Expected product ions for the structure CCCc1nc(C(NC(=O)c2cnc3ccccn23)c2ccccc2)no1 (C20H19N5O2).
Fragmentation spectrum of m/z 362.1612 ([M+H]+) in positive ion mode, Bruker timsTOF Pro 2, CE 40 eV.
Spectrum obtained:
M/Z|I(rel)|ion
119.0608|14.5|C7H7N2+
132.0450|8.2|C8H6NO+
145.0404|16.7|C8H5N2O+
172.0516|6.7|C9H6N3O+
207.0921|8.5|
208.0997|9.8|
222.1032|7.3|C14H12N3+
250.0983|100.0|C15H12N3O+
